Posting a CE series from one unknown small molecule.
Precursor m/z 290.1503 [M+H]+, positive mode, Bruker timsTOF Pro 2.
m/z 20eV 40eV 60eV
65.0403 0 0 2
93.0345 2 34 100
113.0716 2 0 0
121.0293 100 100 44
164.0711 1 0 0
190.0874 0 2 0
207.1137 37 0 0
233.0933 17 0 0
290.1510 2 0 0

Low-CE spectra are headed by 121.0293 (C7H5O2+); high-CE spectra are headed by 93.0345 (C6H5O+).
Which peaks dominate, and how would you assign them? 233.0933 C12H13N2O3+, 207.1137 C11H15N2O2+, 121.0293 C7H5O2+, 93.0345 C6H5O+. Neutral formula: C15H19N3O3. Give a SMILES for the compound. O=C(NC1CC1)N1CCN(C(=O)c2cccc(O)c2)CC1.
